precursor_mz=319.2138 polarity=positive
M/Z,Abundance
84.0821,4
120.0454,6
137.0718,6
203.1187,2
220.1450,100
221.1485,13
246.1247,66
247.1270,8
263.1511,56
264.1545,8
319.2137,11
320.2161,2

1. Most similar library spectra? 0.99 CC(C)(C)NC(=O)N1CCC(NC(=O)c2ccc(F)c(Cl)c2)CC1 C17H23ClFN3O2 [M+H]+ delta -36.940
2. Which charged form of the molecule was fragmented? [M+H]+
3. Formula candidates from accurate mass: C14H27FN4O3 (-0.6 ppm), C17H26N4O2 (+3.0 ppm), C12H26F4N4O (+7.1 ppm); 14 CHNOPSFCl formulas within 10 ppm
4. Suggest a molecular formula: C17H26N4O2
5. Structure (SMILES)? Cc1cncc(C(=O)NC2CCN(C(=O)NC(C)(C)C)CC2)c1
6. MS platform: Bruker timsTOF Pro 2
7. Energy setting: 20 eV
8. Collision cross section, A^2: 181.4
